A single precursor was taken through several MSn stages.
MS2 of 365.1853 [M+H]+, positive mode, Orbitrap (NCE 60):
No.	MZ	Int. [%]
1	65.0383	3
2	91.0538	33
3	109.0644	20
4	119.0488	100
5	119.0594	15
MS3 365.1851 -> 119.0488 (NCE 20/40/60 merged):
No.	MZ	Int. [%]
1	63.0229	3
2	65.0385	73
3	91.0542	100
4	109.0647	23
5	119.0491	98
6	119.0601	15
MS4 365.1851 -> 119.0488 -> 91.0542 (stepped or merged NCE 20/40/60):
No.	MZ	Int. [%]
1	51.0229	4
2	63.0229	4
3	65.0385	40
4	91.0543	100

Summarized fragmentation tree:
C22H25N2O3+ -(C14H18N2O2)-> C8H7O+ -(CO)-> C7H7+
- Empirical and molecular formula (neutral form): C22H24N2O3
- Proposed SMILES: Cc1ccc(C(=O)N2CCC(NC(=O)C3Cc4ccccc4O3)CC2)cc1
